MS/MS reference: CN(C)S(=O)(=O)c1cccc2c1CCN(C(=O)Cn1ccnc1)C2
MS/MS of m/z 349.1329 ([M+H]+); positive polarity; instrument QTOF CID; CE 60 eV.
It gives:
ProductMz     height [%]
---------------------------
103.055       23
115.055       30
116.063       12
117.071       25
129.058       11
130.066       100
131.074       61
144.082       30
145.089       33
146.061       17
173.084       8
241.122       15
CCS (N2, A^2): 174.8
